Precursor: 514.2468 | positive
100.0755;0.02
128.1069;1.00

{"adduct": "[M+H]+", "candidate_formulas": "C22H28F5N9 (+1.4 ppm), C25H37ClFN3O5 (-2.1 ppm), C21H33ClF5N7 (-2.1 ppm), C22H45ClN3O2PS2 (+3.1 ppm), C29H31N5O4 (+3.7 ppm); 116 CHNOPSFCl formulas within 5 ppm", "formula": "C29H31N5O4", "fragments": "128.1069 C7H14NO+", "class": "Benzenoids > Benzene and substituted derivatives > Anilides", "smiles": "COc1cc2c(Nc3ccc(NC(=O)c4ccccc4)cc3)ncnc2cc1OCCCN1CCOCC1", "instrument": "Orbitrap ID-X", "collision_energy": "30% (normalized)"}
